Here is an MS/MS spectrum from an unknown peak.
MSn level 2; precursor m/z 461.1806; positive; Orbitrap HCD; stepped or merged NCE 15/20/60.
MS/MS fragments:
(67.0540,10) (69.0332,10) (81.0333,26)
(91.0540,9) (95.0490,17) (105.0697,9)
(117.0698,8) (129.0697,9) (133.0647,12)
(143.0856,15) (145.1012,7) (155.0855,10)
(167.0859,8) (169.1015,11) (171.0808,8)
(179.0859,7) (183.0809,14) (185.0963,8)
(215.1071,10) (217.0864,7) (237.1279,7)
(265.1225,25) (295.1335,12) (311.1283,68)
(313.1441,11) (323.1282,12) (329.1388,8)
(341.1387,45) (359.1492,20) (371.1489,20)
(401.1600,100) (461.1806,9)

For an [M+H]+ ion, the uncharged species has mass 461.1806 - 1.0073 = 460.1733 Da.
Entry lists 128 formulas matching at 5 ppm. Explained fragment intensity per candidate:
C24H28O9 0.0 ppm, 100%
C18H21FN10O4 +0.4 ppm, 100%
C19H25N8O4P -0.7 ppm, 100%
Rather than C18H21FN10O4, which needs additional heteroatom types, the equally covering C24H28O9 is selected (0.0 ppm, RDBE 11).
Peak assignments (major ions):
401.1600 C22H25O7+, loss of acetic acid (C2H4O2)
371.1489 C21H23O6+, loss of C3H6O3
359.1492 C20H23O6+, loss of C4H6O3
341.1387 C20H21O5+, loss of C4H8O4
323.1282 C20H19O4+, loss of C4H10O5
311.1283 C19H19O4+, loss of C5H10O5
133.0647 C9H9O+, loss of C15H20O8
95.0490 C6H7O+, loss of C18H22O8
81.0333 C5H5O+, loss of C19H24O8
Cleavage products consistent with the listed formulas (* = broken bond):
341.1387 *CC12C(=O)CC(C)C3(CC(c4ccoc4)OC3=O)C1CCC(*)C21CO1
95.0490 *CC(*)c1ccoc1
81.0333 *C(*)c1ccoc1
The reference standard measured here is Teucryeminone, C24H28O9, CC(=O)OCC12C(=O)CC(C)C3(CC(c4ccoc4)OC3=O)C1CCC(OC(C)=O)C21CO1.
What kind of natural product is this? Terpenoids > Diterpenoids > Colensane and Clerodane diterpenoids
